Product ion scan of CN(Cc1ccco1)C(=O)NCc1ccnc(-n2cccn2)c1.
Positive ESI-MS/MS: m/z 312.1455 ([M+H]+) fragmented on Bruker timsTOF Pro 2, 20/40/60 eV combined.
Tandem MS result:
strong: m/z 201.0777 [C10H9N4O+] / 81.0338 [C5H5O+]
medium: m/z 312.1458 [C16H18N5O2+] / 159.0798 / 117.0577 / 131.0694 / 133.0401 [C7H5N2O+] / 130.0655 / 173.0830 [C9H9N4+]
weak: m/z 105.0458 [C6H5N2+] / 90.0339 [C6H4N+] / 158.0721 [C9H8N3+]
